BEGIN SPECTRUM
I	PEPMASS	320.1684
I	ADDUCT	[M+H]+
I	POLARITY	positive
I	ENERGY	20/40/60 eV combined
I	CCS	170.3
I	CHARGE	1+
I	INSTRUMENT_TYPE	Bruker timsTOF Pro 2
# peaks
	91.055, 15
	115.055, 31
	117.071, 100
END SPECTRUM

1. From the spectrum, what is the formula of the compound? C18H25NO2S
2. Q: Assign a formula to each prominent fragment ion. 117.071 C9H9+, 115.055 C9H7+, 91.055 C7H7+
3. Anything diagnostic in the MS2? 91.055 = benzyl/tropylium
4. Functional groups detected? amide; benzene ring; piperidine
5. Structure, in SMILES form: CC1CCN(C(=O)C(C)S(=O)CC=Cc2ccccc2)CC1
